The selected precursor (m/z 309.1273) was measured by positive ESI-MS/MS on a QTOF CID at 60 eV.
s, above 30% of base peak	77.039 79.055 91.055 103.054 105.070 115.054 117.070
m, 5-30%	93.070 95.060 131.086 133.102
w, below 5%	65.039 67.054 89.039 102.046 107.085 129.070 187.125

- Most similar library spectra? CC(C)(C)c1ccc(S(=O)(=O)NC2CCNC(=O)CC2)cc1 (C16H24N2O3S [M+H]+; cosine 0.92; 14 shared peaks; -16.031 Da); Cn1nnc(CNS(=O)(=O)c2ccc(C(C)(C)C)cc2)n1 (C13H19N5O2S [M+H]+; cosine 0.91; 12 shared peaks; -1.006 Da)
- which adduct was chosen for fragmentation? [M+H]+
- Neutral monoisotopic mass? 308.1195
- Formula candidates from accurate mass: C15H20N2O3S (+1.8 ppm), C14H25ClO3S (-4.1 ppm), C16H13FN6 (+4.7 ppm), C9H20ClF3N4O2 (-8.6 ppm), C10H18F2N6OS (-9.9 ppm); 42 CHNOPSFCl formulas within 10 ppm
- Give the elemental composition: C15H20N2O3S
- Interpreted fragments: 133.102 C10H13+; 131.086 C10H11+; 117.070 C9H9+; 115.054 C9H7+; 77.039 C6H5+
- Groups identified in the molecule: sulfonamide; benzene ring
- Connectivity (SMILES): Cc1cc(C)c(C)c(S(=O)(=O)Nc2c(C)noc2C)c1C
